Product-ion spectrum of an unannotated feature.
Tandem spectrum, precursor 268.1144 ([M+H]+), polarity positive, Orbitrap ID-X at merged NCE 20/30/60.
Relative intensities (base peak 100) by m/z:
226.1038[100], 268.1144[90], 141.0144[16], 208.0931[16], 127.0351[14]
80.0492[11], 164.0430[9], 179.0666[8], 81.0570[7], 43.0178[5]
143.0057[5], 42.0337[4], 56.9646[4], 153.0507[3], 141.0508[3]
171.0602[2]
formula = C14H15F2NO2
smiles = CC(=O)N1CCC(C(=O)c2ccc(F)cc2F)CC1
